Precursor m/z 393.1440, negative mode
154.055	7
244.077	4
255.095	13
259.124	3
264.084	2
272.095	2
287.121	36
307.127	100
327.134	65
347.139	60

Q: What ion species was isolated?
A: [M+HCOO]-
Q: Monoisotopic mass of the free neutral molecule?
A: 348.1461
Q: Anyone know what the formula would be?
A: C16H20F4N2O2
Q: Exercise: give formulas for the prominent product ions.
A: 347.139 C16H19F4N2O2-, 307.127 C16H17F2N2O2-, 287.121 C16H16FN2O2-, 244.077 C14H11FNO2-, 154.055 C7H7FN2O-
Q: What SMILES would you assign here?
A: COCc1cc(CNC(=O)C2CN(C)CC2C(F)(F)F)ccc1F
Q: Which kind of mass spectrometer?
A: Bruker timsTOF Pro 2
Q: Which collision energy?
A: 20 eV
Q: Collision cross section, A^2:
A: 185.8
